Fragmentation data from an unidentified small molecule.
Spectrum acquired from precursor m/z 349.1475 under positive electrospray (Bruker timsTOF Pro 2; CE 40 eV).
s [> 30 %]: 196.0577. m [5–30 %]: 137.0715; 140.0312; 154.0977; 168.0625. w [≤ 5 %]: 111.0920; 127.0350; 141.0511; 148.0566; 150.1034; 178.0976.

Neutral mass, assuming [M+H]+: 349.1475 - 1.0073 = 348.1402 Da.
Elemental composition C17H18F2N4O2 (+1.3 ppm, RDBE 10), picked from 74 formulas within 10 ppm.
Product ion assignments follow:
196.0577 C10H8F2NO+, loss of C7H11N3O
168.0625 C9H8F2N+, loss of C8H11N3O2
154.0977 C7H12N3O+, loss of C10H7F2NO
140.0312 C7H4F2N+, loss of C10H15N3O2
Answer: C17H18F2N4O2, CC(C)c1[nH]ncc1C(=O)NC1CC(=O)N(c2c(F)cccc2F)C1
